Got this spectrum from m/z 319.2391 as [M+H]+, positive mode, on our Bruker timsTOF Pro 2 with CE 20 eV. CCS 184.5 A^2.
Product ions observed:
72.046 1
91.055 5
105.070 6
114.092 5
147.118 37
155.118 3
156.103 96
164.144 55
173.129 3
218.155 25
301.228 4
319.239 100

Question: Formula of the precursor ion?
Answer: C19H31N2O2+
Question: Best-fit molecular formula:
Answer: C19H30N2O2
Question: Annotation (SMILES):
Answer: c1cccc(C(C)(C)C(C)NC(=O)CCNC(=O)C(C)(C)C)c1
Question: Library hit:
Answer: 2,2-dimethyl-N-{2-[(3-methyl-3-phenylbutan-2-yl)carbamoyl]ethyl}propanamide
